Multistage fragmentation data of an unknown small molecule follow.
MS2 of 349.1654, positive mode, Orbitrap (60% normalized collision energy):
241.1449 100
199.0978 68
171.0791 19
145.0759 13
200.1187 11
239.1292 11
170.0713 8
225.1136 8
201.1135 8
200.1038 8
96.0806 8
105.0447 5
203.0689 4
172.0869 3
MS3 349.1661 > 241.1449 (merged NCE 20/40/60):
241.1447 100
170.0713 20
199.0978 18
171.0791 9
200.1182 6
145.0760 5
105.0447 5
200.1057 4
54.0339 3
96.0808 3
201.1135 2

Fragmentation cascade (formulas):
C20H21N4O2+ -(C6H4O2)-> C14H17N4+
1. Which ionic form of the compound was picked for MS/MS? [M+H]+
2. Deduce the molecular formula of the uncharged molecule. C20H20N4O2
3. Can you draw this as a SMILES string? Cc1cc(N(C)CC2COc3ccccc3O2)nc(-c2cccnc2)n1
